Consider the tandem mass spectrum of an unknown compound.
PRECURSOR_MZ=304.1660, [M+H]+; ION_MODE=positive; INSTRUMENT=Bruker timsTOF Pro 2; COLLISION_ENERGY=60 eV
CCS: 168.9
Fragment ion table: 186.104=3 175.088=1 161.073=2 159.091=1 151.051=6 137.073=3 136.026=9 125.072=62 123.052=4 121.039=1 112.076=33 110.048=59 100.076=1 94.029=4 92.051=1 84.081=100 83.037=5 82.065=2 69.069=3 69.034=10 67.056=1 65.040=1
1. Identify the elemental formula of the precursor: C16H22N3O3+
2. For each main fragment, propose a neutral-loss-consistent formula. 125.072 C6H9N2O+, 110.048 C5H6N2O+, 84.081 C5H10N+
3. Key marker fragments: 84.081 = tetrahydropyridinium (piperidine type)
4. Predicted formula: C16H21N3O3
5. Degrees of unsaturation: 8
6. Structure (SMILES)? COc1ccncc1NC(=O)C1CCCN(C(=O)C2CC2)C1
